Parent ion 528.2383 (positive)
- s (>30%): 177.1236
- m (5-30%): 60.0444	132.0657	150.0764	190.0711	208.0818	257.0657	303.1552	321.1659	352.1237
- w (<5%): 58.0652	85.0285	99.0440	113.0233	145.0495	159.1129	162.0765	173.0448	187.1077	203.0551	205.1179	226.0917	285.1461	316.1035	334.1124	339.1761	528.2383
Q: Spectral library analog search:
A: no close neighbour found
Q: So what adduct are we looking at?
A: [M+H]+
Q: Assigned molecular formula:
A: C20H37N3O13
Q: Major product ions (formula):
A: 352.1237 C13H22NO10+, 177.1236 C7H17N2O3+, 60.0444 C2H6NO+
Q: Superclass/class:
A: Carbohydrates and carbohydrate conjugates
Q: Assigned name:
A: hygromycin b
Q: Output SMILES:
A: CNC1CC(N)C(O)C(OC2OC(CO)C(O)C3OC4(OC(C(N)CO)C(O)C(O)C4O)OC23)C1O
Q: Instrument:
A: Orbitrap ID-X
Q: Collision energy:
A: NCE 30
